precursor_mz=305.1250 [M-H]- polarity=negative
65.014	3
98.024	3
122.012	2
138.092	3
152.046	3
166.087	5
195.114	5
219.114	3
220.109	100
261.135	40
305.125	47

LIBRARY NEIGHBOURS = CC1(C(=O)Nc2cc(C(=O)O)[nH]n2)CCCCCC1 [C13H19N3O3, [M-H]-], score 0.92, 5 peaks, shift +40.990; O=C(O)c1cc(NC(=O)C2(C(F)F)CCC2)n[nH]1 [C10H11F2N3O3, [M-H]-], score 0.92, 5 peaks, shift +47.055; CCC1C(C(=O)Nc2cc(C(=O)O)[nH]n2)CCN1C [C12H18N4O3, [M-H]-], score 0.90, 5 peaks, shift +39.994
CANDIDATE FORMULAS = C14H18N4O4 (-1.7 ppm), C15H19FN4S (+2.7 ppm), C11H19FN4O5 (-5.5 ppm), C17H17F3N2 (-6.9 ppm); 30 CHNOPSFCl formulas within 10 ppm
FORMULA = C14H18N4O4
NEUTRAL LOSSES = CO2 (carbon dioxide) to 261.135
RDBE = 8
SMILES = O=C(O)c1cc(NC(=O)C2CC(=O)N(C3CCCC3)C2)[nH]n1
INSTRUMENT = Bruker timsTOF Pro 2
COLLISION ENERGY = stepped 20/40/60 eV
CCS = 190.6
